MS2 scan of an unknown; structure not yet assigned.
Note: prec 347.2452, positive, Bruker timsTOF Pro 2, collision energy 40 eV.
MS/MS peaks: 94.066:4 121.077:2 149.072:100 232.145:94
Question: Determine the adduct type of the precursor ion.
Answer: [M+H]+
Question: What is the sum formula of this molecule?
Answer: C19H30N4O2
Question: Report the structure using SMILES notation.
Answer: CC1CN(CC2CCCN2C(=O)c2ccc(N(C)C)nc2)CC(C)O1
Question: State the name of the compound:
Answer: 5-{2-[(2,6-dimethylmorpholin-4-yl)methyl]pyrrolidine-1-carbonyl}-N,N-dimethylpyridin-2-amine
